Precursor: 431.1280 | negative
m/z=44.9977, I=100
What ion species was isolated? [M+HCOO]-. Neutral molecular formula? C20H22N2O4S. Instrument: Orbitrap ID-X. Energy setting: NCE 15%.
